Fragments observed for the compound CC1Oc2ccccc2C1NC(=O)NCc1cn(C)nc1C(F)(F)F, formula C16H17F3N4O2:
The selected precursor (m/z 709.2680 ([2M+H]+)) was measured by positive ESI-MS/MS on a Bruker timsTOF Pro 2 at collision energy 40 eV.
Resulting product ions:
223.081   100 = C7H10F3N4O+
203.073   72 = C7H9F2N4O+
355.138   43 = C16H18F3N4O2+
160.069   24 = C6H8F2N3+
133.072   10
CCS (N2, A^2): 248.4
